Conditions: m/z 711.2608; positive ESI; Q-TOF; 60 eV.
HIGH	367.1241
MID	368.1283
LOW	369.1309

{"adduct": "[2M+Na]+", "formula": "C16H19F3N2O3"}
